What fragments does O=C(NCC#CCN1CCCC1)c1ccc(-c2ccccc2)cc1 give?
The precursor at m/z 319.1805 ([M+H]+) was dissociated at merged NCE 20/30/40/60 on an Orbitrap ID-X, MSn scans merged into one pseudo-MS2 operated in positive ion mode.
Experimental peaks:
122.0963 9 C8H12N+
126.0463 9
150.0463 21
152.0620 77 C12H8+
153.0697 62 C12H9+
181.0647 100 C13H9O+
248.1071 85 C17H14NO+
319.1802 23 C21H23N2O+
